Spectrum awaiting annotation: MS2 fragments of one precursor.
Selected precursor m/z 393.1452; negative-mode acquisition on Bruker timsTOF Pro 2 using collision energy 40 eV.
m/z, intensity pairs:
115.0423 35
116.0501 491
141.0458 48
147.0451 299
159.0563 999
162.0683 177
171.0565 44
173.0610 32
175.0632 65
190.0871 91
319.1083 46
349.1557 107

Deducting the [M-H]- adduct from the precursor gives 393.1452 + 1.0073 = 394.1525 Da.
Tolerance 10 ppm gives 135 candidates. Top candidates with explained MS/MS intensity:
C22H22N2O5 -1.0 ppm, 100%
C17H23ClN6O3 +1.2 ppm, 100%
C16H23N6O4P +1.6 ppm, 100%
C15H22N8O3S -2.7 ppm, 100%
Parsimony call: C22H22N2O5 (-1.0 ppm, RDBE 13) beats C17H23ClN6O3, which covers the fragments equally but needs more heteroatom kinds.
Explaining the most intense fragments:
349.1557 C21H21N2O3-, loss of carbon dioxide (CO2)
319.1083 C19H15N2O3-, loss of C3H6O2 (methyl acetate or propionic acid)
190.0871 C11H12NO2-, loss of C11H9NO3
171.0565 C10H7N2O-, loss of C12H14O4
162.0683 C10H10O2-, loss of C12H11N2O3
159.0563 C9H7N2O-, loss of C13H14O4
147.0451 C9H7O2-, loss of C13H14N2O3
141.0458 C9H5N2-, loss of C13H16O5
116.0501 C8H6N-, loss of C14H15NO5
Substructures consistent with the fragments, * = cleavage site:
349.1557 *CC1c2cc(OC)c(OC)cc2CCN1C(=O)c1cc2ccccc2[nH]1
190.0871 *C1c2cc(OC)c(OC)cc2CCN1*
171.0565 *CN(*)C(=O)c1cc2ccccc2[nH]1
162.0683 *CCc1cc(OC)c(OC)cc1*
Result: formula C22H22N2O5, SMILES COc1cc2c(cc1OC)C(CC(=O)O)N(C(=O)c1cc3ccccc3[nH]1)CC2
